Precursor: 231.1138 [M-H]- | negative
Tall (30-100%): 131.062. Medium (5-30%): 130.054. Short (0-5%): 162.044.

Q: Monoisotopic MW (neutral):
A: 232.1212
Q: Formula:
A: C13H16N2O2
Q: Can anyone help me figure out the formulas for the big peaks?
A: 131.062 C8H7N2-; 130.054 C8H6N2-
Q: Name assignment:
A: 3-methyl-2-(2-methyl-1H-1,3-benzodiazol-1-yl)butanoic acid
Q: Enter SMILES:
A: Cc1nc2ccccc2n1C(C(=O)O)C(C)C
Q: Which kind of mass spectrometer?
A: Orbitrap ID-X
Q: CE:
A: 60% (normalized)
